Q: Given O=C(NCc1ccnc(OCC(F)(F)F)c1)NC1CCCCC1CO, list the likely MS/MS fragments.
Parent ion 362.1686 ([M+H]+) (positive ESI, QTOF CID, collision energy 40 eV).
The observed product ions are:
95.0859:999 190.0482:839 233.0541:787 250.0806:308 207.0751:277 130.1232:242 112.1125:140 93.0700:56 213.0474:50 162.0530:50 133.0406:36 121.0523:30 205.0592:25 170.0418:23 142.0476:22 178.0481:20
Collision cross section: 179.7
